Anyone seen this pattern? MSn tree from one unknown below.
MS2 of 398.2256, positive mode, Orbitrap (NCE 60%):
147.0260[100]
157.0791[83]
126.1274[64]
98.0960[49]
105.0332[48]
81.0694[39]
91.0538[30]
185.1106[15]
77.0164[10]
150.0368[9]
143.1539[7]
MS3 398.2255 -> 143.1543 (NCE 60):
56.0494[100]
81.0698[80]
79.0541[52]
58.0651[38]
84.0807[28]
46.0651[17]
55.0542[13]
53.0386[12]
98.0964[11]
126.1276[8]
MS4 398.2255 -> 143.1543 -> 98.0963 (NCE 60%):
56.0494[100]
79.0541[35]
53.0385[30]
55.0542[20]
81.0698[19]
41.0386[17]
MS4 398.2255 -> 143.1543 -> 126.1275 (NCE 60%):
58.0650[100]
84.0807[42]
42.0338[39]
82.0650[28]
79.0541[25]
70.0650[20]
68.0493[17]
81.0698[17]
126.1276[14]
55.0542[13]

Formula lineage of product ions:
C23H32N3OS+ -(C15H13NOS)-> C8H19N2+ -(C2H7N)-> C6H12N+
C23H32N3OS+ -(C15H13NOS)-> C8H19N2+ -(H3N)-> C8H16N+
Which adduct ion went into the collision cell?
[M+H]+
Which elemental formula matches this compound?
C23H31N3OS
Proposed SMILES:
CN(C)C1CCCCC1NC(=S)NC(c1ccccc1)C(O)c1ccccc1
